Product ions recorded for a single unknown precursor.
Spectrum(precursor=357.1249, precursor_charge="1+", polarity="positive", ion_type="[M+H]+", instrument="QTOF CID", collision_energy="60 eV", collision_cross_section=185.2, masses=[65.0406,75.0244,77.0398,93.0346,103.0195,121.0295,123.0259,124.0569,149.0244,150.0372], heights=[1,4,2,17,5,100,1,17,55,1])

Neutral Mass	356.1172
Precursor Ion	C19H18FN2O4+
Fragments	124.0569 C7H7FN+
Formula	C19H17FN2O4
Rdbe	12
Groups	carboxylic acid; amide; lactam; benzene ring; aryl fluoride
Name	3-{[1-(2-fluorophenyl)-2-oxopyrrolidin-3-yl](methyl)carbamoyl}benzoic acid
Smiles	CN(C(=O)c1cccc(C(=O)O)c1)C1CCN(c2ccccc2F)C1=O
